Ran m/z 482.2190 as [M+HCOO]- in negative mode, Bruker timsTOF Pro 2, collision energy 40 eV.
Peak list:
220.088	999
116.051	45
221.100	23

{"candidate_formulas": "C27H27N5O (-1.7 ppm), C14H31F4N7O2S (+2.7 ppm), C16H29F6N5O2 (-4.0 ppm), C12H31F3N9O3P (-7.2 ppm), C12H32FN7O9 (-8.6 ppm); 103 CHNOPSFCl formulas within 10 ppm", "formula": "C27H27N5O", "fragments": "220.088 C14H10N3-; 116.051 C8H6N-", "smiles": "O=C(NC1CCN(Cc2ccccc2)CC1)c1cn(-c2ccccc2)nc1-c1cccnc1"}
